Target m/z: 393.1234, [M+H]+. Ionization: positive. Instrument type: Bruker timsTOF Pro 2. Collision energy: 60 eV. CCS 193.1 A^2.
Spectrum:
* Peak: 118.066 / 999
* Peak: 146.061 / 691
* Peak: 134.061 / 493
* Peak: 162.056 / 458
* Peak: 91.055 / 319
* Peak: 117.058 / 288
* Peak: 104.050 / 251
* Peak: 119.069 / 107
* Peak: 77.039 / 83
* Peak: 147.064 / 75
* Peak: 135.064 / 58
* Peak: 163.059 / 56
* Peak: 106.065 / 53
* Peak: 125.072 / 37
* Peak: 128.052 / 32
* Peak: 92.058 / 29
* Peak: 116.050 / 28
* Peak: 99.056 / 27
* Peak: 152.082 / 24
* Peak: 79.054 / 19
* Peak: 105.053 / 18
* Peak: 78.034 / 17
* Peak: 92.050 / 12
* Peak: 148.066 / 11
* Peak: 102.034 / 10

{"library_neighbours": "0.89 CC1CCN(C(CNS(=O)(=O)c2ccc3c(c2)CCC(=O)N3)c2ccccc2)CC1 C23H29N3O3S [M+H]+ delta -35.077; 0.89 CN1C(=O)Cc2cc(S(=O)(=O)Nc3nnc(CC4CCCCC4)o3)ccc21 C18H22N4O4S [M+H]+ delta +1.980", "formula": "C17H20N4O5S", "rdbe": "10", "smiles": "O1CCN(S(=O)(=O)c2ccc3c(c2)CCC(=O)N3)CC1c1nnc(CC)o1"}
